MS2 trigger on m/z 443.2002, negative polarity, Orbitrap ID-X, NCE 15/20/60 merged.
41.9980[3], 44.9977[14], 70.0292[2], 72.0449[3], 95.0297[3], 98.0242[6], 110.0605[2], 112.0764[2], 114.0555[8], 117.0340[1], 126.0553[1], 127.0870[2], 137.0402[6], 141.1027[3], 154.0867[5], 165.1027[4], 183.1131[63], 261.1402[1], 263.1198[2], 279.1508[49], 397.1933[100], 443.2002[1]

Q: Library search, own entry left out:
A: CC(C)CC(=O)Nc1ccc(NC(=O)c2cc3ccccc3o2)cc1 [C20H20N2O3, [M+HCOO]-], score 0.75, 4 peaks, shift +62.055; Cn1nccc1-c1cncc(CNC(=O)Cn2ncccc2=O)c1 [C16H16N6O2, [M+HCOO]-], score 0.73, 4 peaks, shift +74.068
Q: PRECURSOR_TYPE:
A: [M+HCOO]-
Q: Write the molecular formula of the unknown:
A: C23H27FN2O3
Q: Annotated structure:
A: c1cccc(CC(=O)N2CCCC(C(=O)NCC(C)(O)c3ccc(F)cc3)C2)c1
